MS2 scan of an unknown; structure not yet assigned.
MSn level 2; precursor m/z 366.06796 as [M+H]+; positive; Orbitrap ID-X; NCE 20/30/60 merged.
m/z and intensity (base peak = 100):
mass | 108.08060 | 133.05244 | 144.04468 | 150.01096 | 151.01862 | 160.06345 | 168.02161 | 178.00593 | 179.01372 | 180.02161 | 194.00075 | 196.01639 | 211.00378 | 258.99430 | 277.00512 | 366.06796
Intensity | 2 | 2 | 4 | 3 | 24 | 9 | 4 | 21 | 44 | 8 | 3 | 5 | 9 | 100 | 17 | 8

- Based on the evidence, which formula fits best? C16H16ClN3O3S
- Exam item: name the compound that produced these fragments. BIDD:GT0410
- Proposed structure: Cc1ccccc1N1C(=O)c2cc(S(N)(=O)=O)c(Cl)cc2NC1C
